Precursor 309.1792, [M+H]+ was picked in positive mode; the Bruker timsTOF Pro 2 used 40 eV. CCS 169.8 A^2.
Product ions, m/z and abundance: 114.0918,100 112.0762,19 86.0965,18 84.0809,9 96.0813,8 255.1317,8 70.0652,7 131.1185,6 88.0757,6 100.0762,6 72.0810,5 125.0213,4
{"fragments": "114.0918 C6H12NO+; 112.0762 C6H10NO+; 86.0965 C5H12N+", "formula": "C14H23F3N2O2", "groups": "amide; tertiary amine; morpholine; trifluoromethyl", "smiles": "CN1CCOC(CN(CC2CC2)C(=O)CCC(F)(F)F)C1"}
